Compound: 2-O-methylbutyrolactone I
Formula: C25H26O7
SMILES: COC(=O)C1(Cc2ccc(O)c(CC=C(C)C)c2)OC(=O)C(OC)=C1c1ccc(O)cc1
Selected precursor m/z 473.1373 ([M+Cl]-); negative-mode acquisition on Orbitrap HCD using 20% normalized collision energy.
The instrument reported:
263.0546 <999>;
437.1590 <64>;
248.0318 <29>
